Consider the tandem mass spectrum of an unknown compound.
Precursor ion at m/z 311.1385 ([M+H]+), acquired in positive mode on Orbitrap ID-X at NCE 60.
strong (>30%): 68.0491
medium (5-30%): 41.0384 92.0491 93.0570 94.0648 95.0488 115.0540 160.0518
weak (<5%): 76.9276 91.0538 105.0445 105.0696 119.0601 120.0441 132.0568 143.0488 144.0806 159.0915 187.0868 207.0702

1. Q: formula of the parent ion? C18H19N2O3+
2. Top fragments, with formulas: 115.0540 C9H7+, 94.0648 C6H8N+, 92.0491 C6H6N+, 68.0491 C4H6N+, 41.0384 C3H5+
3. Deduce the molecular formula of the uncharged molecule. C18H18N2O3
4. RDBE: 11
5. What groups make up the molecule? methoxy; urea; benzene ring; alkyne
6. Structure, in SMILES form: COc1ccccc1OCC#CCNC(=O)Nc1ccccc1
